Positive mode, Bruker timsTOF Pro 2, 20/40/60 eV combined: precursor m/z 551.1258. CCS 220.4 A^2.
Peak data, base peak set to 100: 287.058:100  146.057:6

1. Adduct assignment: [2M+Na]+
2. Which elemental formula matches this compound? C11H12N4O2S
